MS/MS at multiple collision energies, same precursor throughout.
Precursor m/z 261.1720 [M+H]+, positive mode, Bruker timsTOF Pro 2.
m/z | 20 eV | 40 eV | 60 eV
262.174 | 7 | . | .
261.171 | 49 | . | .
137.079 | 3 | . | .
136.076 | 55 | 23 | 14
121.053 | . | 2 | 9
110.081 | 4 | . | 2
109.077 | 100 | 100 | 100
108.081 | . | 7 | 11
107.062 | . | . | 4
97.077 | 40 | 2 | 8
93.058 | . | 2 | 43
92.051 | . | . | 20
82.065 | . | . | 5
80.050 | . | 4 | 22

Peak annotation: 136.076 C8H10NO+, 109.077 C6H9N2+, 108.081 C7H10N+, 97.077 C5H9N2+, 93.058 C6H7N+, 92.051 C6H6N+, 80.050 C5H6N+
What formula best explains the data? C14H20N4O
Please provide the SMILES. Cc1c(CNC(=O)c2cc[nH]c2C(C)C)cnn1C
